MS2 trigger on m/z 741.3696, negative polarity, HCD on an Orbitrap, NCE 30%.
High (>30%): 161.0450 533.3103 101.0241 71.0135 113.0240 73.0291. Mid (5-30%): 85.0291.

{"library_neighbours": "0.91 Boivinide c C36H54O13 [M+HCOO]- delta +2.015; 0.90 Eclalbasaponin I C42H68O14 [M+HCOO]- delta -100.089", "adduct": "[M+HCOO]-", "neutral_mass": "696.3721", "formula": "C36H56O13", "precursor_ion": "C37H57O15-", "fragments": "533.3103 C30H45O8-, 161.0450 C6H9O5-, 113.0240 C5H5O3-, 101.0241 C4H5O3-, 85.0291 C4H5O2-, 73.0291 C3H5O2-, 71.0135 C3H3O2-", "diagnostic_ions": "113.0240 = hexuronic-acid or hexose ring fragment", "class": "Steroids and steroid derivatives / Steroid lactones", "np_class": "Terpenoids / Steroids", "groups": "lactone, alcohol, methoxy, glycoside, steroid-type tetracycle", "smiles": "COC1CC(OC2CCC3(C)C4CCC5(C)C(C6=CC(=O)OC6)CCC5(O)C4CCC3(O)C2)OC(C)C1OC1OC(CO)C(O)C(O)C1O", "name": "Periplocin", "main_family": "Apocynaceae"}
